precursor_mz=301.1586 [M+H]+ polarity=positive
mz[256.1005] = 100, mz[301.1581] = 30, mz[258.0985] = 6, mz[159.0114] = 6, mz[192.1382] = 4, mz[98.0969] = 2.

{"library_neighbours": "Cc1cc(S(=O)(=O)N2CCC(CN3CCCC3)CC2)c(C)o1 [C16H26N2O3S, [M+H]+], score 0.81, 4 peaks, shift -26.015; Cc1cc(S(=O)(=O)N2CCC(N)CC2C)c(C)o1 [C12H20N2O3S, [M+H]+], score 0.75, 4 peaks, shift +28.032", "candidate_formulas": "C14H22ClFN4 (-1.3 ppm), C14H24N2O3S (+1.9 ppm), C9H19F3N6O2 (-2.8 ppm); 28 CHNOPSFCl formulas within 10 ppm", "formula": "C14H24N2O3S", "precursor_ion": "C14H25N2O3S+", "smiles": "CCNCC1CCN(S(=O)(=O)c2cc(C)oc2C)CC1", "instrument": "Bruker timsTOF Pro 2", "collision_energy": "20 eV", "ccs": "168.2"}
